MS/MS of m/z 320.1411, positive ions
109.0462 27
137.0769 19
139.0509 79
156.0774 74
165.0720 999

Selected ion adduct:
[M+H]+
So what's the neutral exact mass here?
319.1332
Formula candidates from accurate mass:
C10H24Cl2FN5O (-1.2 ppm), C16H18FN3O3 (+1.9 ppm), C9H23FN3O6P (+9.3 ppm); 43 CHNOPSFCl formulas within 10 ppm
Elemental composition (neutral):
C16H18FN3O3
For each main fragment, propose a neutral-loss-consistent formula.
165.0720 C10H10FO+
Which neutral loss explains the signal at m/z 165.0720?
C6H9N3O2
Can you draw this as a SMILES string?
Cc1noc(CCC(=O)NC2CCCOc3cc(F)ccc32)n1
Instrument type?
Bruker timsTOF Pro 2
Energy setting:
20 eV
Collision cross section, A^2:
177.8
